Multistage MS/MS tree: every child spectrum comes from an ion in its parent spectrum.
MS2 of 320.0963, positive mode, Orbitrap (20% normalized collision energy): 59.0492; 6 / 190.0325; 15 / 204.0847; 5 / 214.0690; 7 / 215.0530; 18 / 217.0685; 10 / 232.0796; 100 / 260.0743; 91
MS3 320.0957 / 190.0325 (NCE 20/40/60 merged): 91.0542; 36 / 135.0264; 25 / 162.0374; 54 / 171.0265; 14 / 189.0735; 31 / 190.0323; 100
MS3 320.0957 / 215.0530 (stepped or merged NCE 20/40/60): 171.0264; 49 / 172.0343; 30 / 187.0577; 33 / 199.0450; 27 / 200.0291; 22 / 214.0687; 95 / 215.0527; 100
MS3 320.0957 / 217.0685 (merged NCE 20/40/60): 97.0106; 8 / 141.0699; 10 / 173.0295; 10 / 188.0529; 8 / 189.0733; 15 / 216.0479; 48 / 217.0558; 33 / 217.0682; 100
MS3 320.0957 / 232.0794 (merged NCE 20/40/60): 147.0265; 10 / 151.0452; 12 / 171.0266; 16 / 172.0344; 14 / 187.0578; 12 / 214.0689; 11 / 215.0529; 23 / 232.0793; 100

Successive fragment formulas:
C16H18NO4S+, minus C6H10O3 gives C10H8NOS+
C16H18NO4S+, minus C3H4O3 gives C13H14NOS+
Precursor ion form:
[M+H-H2O]+
Formula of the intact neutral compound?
C16H19NO5S
Deduced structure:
CC(=O)OC(C)(C)C(=O)NCC(O)(c1ccco1)c1cccs1
Which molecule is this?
1-((2-(furan-2-yl)-2-hydroxy-2-(thiophen-2-yl)ethyl)amino)-2-methyl-1-oxopropan-2-yl acetate
